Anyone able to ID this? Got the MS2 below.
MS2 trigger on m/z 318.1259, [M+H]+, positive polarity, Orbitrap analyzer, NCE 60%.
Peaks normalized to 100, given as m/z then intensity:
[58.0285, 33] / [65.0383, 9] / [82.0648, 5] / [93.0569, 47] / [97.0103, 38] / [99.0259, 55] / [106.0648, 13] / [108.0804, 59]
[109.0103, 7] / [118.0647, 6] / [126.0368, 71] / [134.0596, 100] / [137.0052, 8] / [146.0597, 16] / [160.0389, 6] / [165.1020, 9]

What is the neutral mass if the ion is [M+H]+? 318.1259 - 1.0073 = 317.1186 Da.
How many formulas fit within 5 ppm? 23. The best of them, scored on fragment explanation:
C11H19F4N3OS +0.4 ppm, 66%
C11H20ClN7S -1.0 ppm, 66%
C9H16FN9OS +1.2 ppm, 99%
C16H19N3O2S -3.7 ppm, 100%
Fragment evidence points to C16H19N3O2S; deviation -3.7 ppm, 9 rings plus double bonds.
Working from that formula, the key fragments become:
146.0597 C9H8NO+, loss of C7H12N2OS
134.0596 C8H8NO+, loss of C8H12N2OS
126.0368 C6H8NS+, loss of C10H12N2O2
108.0804 C7H10N+, loss of C9H10N2O2S
99.0259 C5H7S+, loss of C11H13N3O2
97.0103 C5H5S+, loss of C11H15N3O2
58.0285 C2H4NO+, loss of C14H16N2OS
Possible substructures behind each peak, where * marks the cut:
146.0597 *c1ccc(C(=O)NC)cc1C
126.0368 *C(N)Cc1cccs1
108.0804 *Nc1ccc(*)cc1C
99.0259 *Cc1cccs1
Verdict: O=C(NC)c1ccc(NC(=O)C(N)Cc2cccs2)c(C)c1 (formula C16H19N3O2S).
